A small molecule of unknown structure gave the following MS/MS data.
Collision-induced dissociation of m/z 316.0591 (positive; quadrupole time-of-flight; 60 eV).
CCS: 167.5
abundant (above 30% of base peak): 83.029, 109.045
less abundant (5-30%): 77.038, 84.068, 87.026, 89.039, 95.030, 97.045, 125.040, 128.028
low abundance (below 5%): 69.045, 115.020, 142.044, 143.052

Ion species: [M+H]+
Give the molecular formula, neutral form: C12H14FN3O2S2
What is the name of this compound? 2-fluoro-4-methyl-N-[5-(propan-2-yl)-1,3,4-thiadiazol-2-yl]benzene-1-sulfonamide
Report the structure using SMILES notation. Cc1ccc(S(=O)(=O)Nc2nnc(C(C)C)s2)c(F)c1
